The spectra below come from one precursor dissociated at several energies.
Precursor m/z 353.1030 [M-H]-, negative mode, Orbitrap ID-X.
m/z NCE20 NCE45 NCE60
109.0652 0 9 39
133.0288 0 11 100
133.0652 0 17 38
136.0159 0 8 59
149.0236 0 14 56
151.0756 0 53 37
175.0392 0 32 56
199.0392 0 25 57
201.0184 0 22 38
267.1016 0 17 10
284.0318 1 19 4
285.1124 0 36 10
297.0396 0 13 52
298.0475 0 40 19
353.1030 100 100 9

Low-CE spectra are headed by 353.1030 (C20H17O6-); high-CE spectra are headed by 133.0288 (C8H5O2-).
{"fragments": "298.0475 C16H10O6-; 297.0396 C16H9O6-; 284.0318 C15H8O6-; 199.0392 C12H7O3-; 175.0392 C10H7O3-; 149.0236 C8H5O3-; 133.0288 C8H5O2-", "formula": "C20H18O6", "class": "Phenylpropanoids and polyketides / Isoflavonoids", "smiles": "c1(O)ccc(-c2coc3c(CC=C(C)C)c(O)cc(O)c3c2=O)c(O)c1", "name": "2,3-Dehydrokievitone", "reported_from": "Phaseolus vulgaris, Lupinus luteus, Phaseolus lunatus, Glycyrrhiza inflata, among others"}
